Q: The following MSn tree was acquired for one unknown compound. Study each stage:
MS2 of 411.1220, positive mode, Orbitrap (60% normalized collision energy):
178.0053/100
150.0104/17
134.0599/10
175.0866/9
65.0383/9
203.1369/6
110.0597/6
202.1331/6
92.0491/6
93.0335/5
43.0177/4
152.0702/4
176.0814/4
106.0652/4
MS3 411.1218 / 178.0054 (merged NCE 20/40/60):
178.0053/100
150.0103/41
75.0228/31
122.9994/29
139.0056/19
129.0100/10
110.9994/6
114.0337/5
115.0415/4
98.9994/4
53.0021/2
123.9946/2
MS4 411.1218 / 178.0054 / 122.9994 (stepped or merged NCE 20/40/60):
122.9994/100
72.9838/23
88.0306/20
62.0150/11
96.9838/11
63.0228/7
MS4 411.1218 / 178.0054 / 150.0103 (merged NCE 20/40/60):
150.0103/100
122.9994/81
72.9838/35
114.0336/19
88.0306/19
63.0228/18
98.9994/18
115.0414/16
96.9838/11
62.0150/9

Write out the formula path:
C21H20ClN4O3+, minus C12H15N3O2 gives C9H5ClNO+, minus C2HNO gives C7H4Cl+
C21H20ClN4O3+, minus C12H15N3O2 gives C9H5ClNO+, minus CO gives C8H5ClN+
- In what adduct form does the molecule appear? [M+H]+
- Anyone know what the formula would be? C21H19ClN4O3
- Suggested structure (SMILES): CC(=O)Nc1cccc(C(C)=NNC(=O)c2c(-c3ccccc3Cl)noc2C)c1
